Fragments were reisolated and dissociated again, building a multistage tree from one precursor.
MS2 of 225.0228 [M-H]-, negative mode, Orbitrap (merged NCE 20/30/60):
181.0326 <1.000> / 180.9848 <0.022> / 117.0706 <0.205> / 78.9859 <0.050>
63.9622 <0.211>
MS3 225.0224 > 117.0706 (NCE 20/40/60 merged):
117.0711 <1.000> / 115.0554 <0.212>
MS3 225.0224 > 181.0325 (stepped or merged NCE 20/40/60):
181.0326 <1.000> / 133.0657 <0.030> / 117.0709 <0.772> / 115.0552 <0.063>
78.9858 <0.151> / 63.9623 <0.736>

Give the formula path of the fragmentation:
C10H9O4S- -(CO4S)-> C9H9-
C10H9O4S- -(CO2)-> C9H9O2S-
Formula	C10H10O4S
Smiles	O=C(O)C1CCS(=O)(=O)c2ccccc21
